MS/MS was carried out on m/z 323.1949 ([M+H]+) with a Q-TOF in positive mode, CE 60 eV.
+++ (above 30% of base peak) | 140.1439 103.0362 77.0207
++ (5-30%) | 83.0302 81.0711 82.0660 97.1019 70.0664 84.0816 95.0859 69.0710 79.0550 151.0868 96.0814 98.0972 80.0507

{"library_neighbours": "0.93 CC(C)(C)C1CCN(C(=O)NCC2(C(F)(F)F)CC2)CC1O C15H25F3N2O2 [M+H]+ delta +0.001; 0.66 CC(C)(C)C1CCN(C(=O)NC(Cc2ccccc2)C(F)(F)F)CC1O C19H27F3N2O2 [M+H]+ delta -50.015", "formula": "C15H25F3N2O2", "groups": "alcohol; urea; piperidine; trifluoromethyl", "smiles": "CC(C)(C)C1CCN(C(=O)NC(C2CC2)C(F)(F)F)CC1O"}
